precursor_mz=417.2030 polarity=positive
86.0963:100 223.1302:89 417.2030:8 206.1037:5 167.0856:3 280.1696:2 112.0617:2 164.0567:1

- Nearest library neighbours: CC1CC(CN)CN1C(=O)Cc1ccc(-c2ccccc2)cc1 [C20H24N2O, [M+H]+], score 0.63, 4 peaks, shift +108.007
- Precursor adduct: [M+H]+
- What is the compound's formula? C23H24N6O2
- What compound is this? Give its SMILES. CC(C)CC(NC(=O)Cc1ccc(-c2ccccc2)cc1)c1nc(-c2ncn[nH]2)no1
- Instrument: Orbitrap ID-X
- CE: NCE 15%
